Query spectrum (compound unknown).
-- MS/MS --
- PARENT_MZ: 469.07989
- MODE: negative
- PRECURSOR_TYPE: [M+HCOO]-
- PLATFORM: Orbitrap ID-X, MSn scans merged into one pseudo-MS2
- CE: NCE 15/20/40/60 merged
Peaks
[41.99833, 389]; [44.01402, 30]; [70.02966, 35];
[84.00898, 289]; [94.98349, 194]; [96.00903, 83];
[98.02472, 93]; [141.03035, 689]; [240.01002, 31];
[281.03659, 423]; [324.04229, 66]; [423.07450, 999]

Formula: C18H15F3N4O3S
Smiles: Cc1nn(-c2cccc(C(F)(F)F)c2)c2sc(C(=O)NCC3CNC(=O)O3)cc12
